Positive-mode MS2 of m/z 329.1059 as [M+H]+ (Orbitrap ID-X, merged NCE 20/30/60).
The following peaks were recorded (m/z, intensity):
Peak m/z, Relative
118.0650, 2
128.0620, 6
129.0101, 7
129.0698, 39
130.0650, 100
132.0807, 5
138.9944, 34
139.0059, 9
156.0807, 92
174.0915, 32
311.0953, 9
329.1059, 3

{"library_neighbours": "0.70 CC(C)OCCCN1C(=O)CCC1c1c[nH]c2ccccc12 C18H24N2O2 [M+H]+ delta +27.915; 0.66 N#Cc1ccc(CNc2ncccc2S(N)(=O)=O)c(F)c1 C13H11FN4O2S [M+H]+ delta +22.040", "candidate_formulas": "C14H18FN2O4P (-0.6 ppm), C18H17ClN2O2 (+2.3 ppm), C16H13F5N2 (-3.9 ppm); 34 CHNOPSFCl formulas within 5 ppm", "formula": "C18H17ClN2O2", "rdbe": "11", "groups": "amide, alcohol, benzene ring, indole, aryl chloride", "smiles": "O=C(NC(CO)Cc1c[nH]c2ccccc12)c1ccc(Cl)cc1"}
